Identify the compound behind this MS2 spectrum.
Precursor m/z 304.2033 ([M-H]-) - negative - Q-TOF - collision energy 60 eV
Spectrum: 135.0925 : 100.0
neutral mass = 305.2103
formula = C17H27N3O2
smiles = COC1(C)CC(NC(=O)Nc2c(C)cc(C)nc2C)C1(C)C
